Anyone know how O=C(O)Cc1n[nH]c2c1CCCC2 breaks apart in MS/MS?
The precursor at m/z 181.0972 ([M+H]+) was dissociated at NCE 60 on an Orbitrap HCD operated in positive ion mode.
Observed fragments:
strong (>30%): 135.0914 [C8H11N2+] 107.0601 [C6H7N2+]
medium (5-30%): 67.0540 81.0696 91.0540 108.0805 80.0492
weak (<5%): 79.0540 93.0571 [C6H7N+] 94.0649 53.0384 [C4H5+] 95.0602 [C5H7N2+]
